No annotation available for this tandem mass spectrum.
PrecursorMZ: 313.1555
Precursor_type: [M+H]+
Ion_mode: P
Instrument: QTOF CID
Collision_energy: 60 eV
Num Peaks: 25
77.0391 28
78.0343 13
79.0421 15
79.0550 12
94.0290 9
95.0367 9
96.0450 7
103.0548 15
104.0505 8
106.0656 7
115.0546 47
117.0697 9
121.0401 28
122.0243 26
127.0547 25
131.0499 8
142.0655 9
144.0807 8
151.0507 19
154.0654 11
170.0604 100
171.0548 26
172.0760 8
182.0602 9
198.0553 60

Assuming [M+H]+, subtracting the adduct gives 313.1555 - 1.0073 = 312.1482 Da for the neutral.
10 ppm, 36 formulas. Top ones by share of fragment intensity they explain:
C11H20N8OS +0.5 ppm, 67%
C18H20N2O3 +2.7 ppm, 100%
C16H17FN6 -5.3 ppm, 68%
C11H17FN8O2 +7.6 ppm, 78%
C18H20N2O3 was retained as the molecular formula: +2.7 ppm, RDBE 10, best fragment agreement.
Proposed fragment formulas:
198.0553 C12H8NO2+, loss of C6H13NO
171.0548 C10H7N2O+, loss of C8H14O2
170.0604 C11H8NO+, loss of C7H13NO2
151.0507 C7H7N2O2+, loss of C11H14O
122.0243 C6H4NO2+, loss of C12H17NO
121.0401 C6H5N2O+, loss of C12H16O2
77.0391 C6H5+, loss of C12H16N2O3; phenyl
Suggested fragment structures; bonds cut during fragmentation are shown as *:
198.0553 *C(=O)c1cnccc1Oc1ccccc1
170.0604 *c1cnccc1Oc1ccccc1
122.0243 *Oc1ccncc1C(*)=O
77.0391 *c1ccccc1
Assigned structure CC(C)(O)C1CN(C(=O)c2cnccc2Oc2ccccc2)C1; molecular formula C18H20N2O3.
